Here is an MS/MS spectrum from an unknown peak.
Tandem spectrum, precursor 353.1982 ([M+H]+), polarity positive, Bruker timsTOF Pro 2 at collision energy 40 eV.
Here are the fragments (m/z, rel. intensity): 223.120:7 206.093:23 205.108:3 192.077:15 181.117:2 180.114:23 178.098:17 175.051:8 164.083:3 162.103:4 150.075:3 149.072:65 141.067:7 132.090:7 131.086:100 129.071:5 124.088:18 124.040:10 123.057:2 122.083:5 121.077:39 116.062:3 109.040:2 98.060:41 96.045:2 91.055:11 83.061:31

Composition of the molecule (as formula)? C20H24N4O2. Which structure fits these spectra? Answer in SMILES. CN1C(=O)CC(C(=O)NC2(C)Cc3ccccc3C2)C1c1nccn1C.
